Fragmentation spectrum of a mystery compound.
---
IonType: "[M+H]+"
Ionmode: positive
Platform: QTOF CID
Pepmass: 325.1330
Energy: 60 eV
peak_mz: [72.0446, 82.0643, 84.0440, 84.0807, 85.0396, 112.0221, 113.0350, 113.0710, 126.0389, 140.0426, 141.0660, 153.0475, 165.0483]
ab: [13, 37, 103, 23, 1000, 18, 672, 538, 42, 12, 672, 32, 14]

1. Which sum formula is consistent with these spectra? C14H20N4O3S
2. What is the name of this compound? 3-{3-[2-(4-methyl-1,3-thiazol-2-yl)morpholin-4-yl]propyl}imidazolidine-2,4-dione
3. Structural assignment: Cc1csc(C2CN(CCCN3C(=O)CNC3=O)CCO2)n1
